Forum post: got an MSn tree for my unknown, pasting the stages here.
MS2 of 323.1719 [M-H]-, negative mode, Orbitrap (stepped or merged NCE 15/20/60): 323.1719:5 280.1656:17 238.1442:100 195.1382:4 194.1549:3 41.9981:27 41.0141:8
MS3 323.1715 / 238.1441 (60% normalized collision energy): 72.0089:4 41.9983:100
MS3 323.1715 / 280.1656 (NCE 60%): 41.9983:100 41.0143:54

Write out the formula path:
C15H23N4O4-, minus CHNO gives C14H22N3O3-
FORMULA: C15H24N4O4
SMILES: NC(=O)c1noc(C(CCCC2CCCCC2)CC(=O)NO)n1
